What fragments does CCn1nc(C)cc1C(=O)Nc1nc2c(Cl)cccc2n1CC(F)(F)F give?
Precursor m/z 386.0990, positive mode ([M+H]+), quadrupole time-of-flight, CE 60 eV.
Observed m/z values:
#Product m/z,RelativeIntensity,Annotation
83.061,999,C4H7N2+
96.069,55,
109.040,865,C5H5N2O+
111.092,437,C6H11N2+
137.072,46,C7H9N2O+
165.018,107,
167.025,74,
172.051,49,C9H6N3O+
190.042,116,
193.004,606,
206.012,72,C9H5ClN3O+
207.020,40,
241.046,103,
250.036,154,C9H8ClF3N3+
256.009,78,C10H5ClF2N3O+
276.015,840,C10H6ClF3N3O+
CCS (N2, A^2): 186.8
